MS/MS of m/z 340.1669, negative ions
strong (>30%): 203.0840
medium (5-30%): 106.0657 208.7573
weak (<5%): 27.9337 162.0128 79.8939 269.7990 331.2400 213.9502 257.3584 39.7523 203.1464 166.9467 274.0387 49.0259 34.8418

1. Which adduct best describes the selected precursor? [M-H]-
2. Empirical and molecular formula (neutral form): C19H23N3O3
3. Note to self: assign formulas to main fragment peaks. 203.0840 C11H11N2O2-; 106.0657 C7H8N-
4. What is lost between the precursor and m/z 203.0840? C8H11NO
5. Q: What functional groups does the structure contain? amide; phenol; nitrile; benzene ring; piperazine
6. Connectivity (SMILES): N#CC1(C(=O)N2CCN(C(=O)c3cccc(O)c3)CC2)CCCCC1
7. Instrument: Bruker timsTOF Pro 2
8. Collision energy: 60 eV
9. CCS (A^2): 204.6
